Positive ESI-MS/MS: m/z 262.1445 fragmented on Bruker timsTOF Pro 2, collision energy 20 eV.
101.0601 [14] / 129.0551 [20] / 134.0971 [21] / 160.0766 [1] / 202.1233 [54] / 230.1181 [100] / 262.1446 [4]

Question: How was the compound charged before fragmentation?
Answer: [M+H]+
Question: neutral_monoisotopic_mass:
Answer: 261.1365
Question: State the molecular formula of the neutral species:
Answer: C15H19NO3
Question: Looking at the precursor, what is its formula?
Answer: C15H20NO3+
Question: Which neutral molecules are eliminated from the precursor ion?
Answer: CH4O (methanol) to 230.1181
Question: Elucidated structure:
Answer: COC(=O)CCCC(=O)N1CCc2c(C)cccc21
